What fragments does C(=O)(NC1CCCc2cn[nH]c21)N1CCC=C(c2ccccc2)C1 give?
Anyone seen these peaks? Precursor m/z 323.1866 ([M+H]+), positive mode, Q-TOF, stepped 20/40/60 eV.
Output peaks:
INTENSE (> 30 %): 121.077 [C7H9N2+] 160.113 [C11H14N+]
MODERATE (5–30 %): 94.066 [C6H8N+] 128.063 [C10H8+] 186.092 [C12H12NO+] 203.118 [C12H15N2O+] 323.187 [C19H23N4O+]
FAINT (≤ 5 %): 77.040 [C6H5+] 115.055 [C9H7+] 132.082 [C9H10N+] 143.086 [C11H11+] 306.162 [C19H20N3O+]
